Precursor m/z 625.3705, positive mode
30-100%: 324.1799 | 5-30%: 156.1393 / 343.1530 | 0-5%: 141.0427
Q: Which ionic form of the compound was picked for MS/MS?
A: [2M+Na]+
Q: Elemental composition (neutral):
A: C16H23N5O
Q: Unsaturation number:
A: 8
Q: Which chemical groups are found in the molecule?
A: alcohol; tertiary amine; benzene ring
Q: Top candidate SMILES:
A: OCCN(Cc1nnnn1-c1ccccc1)C1CCCCC1
Q: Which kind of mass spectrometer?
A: Bruker timsTOF Pro 2
Q: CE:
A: stepped 20/40/60 eV
Q: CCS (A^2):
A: 249.4
